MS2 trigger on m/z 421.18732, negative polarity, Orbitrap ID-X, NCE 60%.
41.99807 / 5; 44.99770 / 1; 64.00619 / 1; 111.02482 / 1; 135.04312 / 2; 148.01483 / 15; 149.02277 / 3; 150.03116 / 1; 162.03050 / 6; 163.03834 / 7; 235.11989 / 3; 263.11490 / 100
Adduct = [M-H]-
Formula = C23H26N4O4
Rdbe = 13
Smiles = COc1ccc2ccccc2c1C1NC(=O)NC2=C1C(=O)N(CCN1CCOCC1)C2
